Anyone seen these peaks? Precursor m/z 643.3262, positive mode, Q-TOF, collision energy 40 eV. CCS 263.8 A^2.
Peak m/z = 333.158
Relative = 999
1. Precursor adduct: [2M+Na]+
2. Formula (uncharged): C19H22N2O2
3. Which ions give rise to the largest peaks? 333.158 C19H22N2NaO2+
